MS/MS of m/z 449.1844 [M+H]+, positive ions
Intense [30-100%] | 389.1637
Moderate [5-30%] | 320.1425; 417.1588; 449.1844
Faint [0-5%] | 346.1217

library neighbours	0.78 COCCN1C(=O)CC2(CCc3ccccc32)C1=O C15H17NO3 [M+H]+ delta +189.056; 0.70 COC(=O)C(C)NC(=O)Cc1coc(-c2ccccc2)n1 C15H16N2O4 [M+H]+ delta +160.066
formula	C21H28N4O5S
precursor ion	C21H29N4O5S+
fragments	417.1588 C20H25N4O4S+; 389.1637 C19H25N4O3S+; 320.1425 C16H22N3O2S+
neutral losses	CH4O (methanol) to 417.1588
groups	ester; methoxy; sulfonamide; urea; benzene ring
smiles	COC(=O)C(C)NC(=O)N1CCCN(C2=NS(=O)(=O)C(c3ccc(C)cc3)=C2C)CC1
name	METHYL N-({4-[4-METHYL-5-(4-METHYLPHENYL)-1,1-DIOXIDO-3-ISOTHIAZOLYL]-1,4-DIAZEPAN-1-YL}CARBONYL)ALANINATE
instrument	Orbitrap ID-X
collision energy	15% (normalized)
